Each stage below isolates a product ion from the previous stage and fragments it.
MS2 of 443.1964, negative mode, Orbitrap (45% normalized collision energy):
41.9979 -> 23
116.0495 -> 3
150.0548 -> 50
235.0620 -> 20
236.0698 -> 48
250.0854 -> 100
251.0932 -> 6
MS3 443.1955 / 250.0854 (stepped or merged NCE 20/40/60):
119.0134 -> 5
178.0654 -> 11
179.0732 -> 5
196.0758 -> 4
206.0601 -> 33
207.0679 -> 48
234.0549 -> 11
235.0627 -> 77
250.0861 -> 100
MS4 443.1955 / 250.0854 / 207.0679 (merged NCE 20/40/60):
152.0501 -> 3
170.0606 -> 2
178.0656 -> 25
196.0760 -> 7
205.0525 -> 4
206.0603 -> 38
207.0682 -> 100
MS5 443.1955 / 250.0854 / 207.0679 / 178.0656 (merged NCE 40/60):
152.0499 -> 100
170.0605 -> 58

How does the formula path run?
C27H27N2O4-, minus C11H15NO2 gives C16H12NO2-, minus C2H3O gives C14H9NO-, minus CHO gives C13H8N-
Question: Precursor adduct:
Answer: [M-H]-
Question: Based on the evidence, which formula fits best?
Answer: C27H28N2O4
Question: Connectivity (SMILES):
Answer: CCOc1ccc(C(CNC(=O)c2cccc(OC)c2)c2c[nH]c3ccccc23)cc1OC
